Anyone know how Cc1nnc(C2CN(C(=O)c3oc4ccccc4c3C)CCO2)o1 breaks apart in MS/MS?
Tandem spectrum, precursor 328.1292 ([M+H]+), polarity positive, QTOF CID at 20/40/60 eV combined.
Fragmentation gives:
mz,intensity
159.0448,100
103.0550,25
168.0775,21
328.1291,20
202.0867,12
77.0389,10
196.0722,4
131.0500,4
Collision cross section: 173.7
